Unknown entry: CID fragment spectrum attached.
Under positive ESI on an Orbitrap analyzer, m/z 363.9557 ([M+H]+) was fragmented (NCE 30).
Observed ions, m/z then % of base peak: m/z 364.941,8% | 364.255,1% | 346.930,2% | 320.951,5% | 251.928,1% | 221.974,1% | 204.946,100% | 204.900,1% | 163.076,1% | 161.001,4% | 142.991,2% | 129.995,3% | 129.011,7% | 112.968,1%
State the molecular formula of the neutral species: C11H8BrF2N3O2S. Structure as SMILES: NC(=O)c1c(OCc2c(F)cc(Br)cc2F)nsc1N. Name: 5-Amino-3-((4-bromo-2,6-difluorobenzyl)oxy)isothiazole-4-carboxamide.
